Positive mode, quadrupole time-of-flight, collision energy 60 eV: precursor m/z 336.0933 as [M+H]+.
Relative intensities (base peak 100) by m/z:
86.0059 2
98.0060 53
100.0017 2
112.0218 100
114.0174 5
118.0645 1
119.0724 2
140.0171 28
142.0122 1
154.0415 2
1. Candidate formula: C16H18ClN3OS
2. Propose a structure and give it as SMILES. O=C(CCc1nccs1)N1CCN(c2cccc(Cl)c2)CC1
